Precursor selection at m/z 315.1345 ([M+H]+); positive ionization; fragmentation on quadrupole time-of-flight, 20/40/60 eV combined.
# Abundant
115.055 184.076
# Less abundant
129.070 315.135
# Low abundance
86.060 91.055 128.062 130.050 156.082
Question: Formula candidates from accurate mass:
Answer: C17H18N2O4 (+1.8 ppm), C11H19N6O3P (+5.1 ppm), C11H23ClN2O6 (+8.8 ppm); 48 CHNOPSFCl formulas within 10 ppm
Question: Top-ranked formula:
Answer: C17H18N2O4
Question: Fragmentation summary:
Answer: 184.076 C12H10NO+, 130.050 C5H8NO3+
Question: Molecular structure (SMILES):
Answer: OC(=O)C1CN(C(=O)c2ccc(-c3ccccc3)n2C)CCO1
